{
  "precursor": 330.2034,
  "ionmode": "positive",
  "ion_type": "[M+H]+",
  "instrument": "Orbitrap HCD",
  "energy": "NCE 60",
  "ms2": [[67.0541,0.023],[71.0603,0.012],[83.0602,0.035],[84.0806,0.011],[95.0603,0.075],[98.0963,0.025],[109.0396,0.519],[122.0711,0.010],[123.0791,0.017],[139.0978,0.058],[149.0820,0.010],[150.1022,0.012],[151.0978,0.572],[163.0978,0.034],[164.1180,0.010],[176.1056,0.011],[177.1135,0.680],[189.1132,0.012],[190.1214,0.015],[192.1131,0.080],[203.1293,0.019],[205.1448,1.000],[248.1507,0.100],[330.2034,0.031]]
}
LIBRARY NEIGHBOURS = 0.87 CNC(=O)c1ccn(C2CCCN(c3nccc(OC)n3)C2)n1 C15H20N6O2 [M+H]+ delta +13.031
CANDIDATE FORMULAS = C16H23N7O (-0.9 ppm), C18H26F3NO (-1.6 ppm), C13H29F2N3O2S (+3.9 ppm); 9 CHNOPSFCl formulas within 5 ppm
FORMULA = C16H23N7O
GROUPS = amide, piperidine, pyrazole, pyrimidine
NAME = N-{1-[6-(DIMETHYLAMINO)PYRIMIDIN-4-YL]PIPERIDIN-3-YL}-1-METHYL-1H-PYRAZOLE-5-CARBOXAMIDE
SMILES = CN(C)c1cc(N2CCCC(NC(=O)c3ccnn3C)C2)ncn1
